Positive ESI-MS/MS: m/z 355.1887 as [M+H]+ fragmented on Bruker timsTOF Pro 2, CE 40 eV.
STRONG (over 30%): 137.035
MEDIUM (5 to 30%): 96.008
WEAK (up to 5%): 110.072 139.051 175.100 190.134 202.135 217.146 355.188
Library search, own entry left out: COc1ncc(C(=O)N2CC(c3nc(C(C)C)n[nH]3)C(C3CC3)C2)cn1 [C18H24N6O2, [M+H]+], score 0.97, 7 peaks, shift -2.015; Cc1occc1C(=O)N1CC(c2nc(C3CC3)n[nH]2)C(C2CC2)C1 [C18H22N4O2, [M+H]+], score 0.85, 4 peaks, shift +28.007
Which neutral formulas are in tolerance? C18H22N6O2 (+2.8 ppm), C26H23F (+8.6 ppm), C18H24F6 (+9.0 ppm); 51 CHNOPSFCl formulas within 10 ppm
Molecular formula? C18H22N6O2
Deduce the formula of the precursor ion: C18H23N6O2+
Fragment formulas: 217.146 C12H17N4+; 137.035 C6H5N2O2+
Translate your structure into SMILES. COc1ncc(C(=O)N2CC(c3nc(C4CC4)n[nH]3)C(C3CC3)C2)cn1
